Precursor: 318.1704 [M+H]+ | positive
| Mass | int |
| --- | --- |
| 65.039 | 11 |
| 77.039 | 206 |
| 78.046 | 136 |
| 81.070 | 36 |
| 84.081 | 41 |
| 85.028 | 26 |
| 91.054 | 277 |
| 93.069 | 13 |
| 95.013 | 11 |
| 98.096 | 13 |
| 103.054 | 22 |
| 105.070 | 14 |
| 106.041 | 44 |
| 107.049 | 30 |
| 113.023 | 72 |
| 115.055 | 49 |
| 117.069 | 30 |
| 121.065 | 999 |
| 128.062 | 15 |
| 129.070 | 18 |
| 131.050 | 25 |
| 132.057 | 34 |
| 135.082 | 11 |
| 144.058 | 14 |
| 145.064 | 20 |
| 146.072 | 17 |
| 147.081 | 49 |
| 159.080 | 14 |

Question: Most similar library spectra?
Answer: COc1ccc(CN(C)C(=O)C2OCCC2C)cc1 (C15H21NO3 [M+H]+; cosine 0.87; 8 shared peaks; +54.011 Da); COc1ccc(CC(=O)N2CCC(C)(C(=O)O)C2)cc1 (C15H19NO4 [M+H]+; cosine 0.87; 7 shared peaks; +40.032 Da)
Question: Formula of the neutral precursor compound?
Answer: C18H23NO4
Question: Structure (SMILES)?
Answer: N1(C(=O)C2CC2C(=O)O)CCCCC1Cc1ccc(OC)cc1
Question: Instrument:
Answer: Bruker timsTOF Pro 2
Question: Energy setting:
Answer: 60 eV
Question: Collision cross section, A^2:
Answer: 169.6
